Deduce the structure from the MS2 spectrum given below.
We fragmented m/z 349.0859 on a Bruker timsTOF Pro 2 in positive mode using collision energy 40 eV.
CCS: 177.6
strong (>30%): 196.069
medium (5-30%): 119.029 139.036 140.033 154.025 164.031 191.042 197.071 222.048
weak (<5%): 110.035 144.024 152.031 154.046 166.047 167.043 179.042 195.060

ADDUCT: [M+H]+
FORMULA: C14H10F2N6O3
SMILES: Cc1[nH]nc(C(=O)Nc2cc(-c3cccc(F)c3F)n[nH]2)c1[N+](=O)[O-]
NAME: N-[3-(2,3-difluorophenyl)-1H-pyrazol-5-yl]-5-methyl-4-nitro-1H-pyrazole-3-carboxamide
